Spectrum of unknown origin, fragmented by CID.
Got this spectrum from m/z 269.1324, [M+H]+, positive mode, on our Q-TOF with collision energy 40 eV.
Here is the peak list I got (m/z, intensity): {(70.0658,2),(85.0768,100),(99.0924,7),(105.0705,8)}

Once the [M+H]+ adduct is accounted for, M = 269.1324 - 1.0073 = 268.1251 Da.
Within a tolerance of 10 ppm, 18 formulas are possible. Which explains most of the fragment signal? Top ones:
C11H14F2N6 +1.2 ppm, 100%
C10H21FN2O3S -2.1 ppm, 100%
C13H20N2O2S +2.1 ppm, 100%
C8H15F3N6O -3.1 ppm, 100%
C10H18F2N2O4 +6.2 ppm, 100%
While C13H20N2O2S and C11H14F2N6 explain an equal share of the peaks, the assignment goes to C13H20N2O2S (+2.1 ppm, RDBE 5).
Fragment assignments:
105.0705 C8H9+, loss of C5H12N2O2S
99.0924 C5H11N2+, loss of C8H10O2S
85.0768 C4H9N2+, loss of C9H12O2S
Which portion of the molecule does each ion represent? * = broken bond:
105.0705 *c1ccccc1CC
99.0924 *N1CCNCC1C
85.0768 *C1CNCCN1*
Identified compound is 1-(2-ethylbenzenesulfonyl)-2-methylpiperazine; C13H20N2O2S; CCc1ccccc1S(=O)(=O)N1CCNCC1C
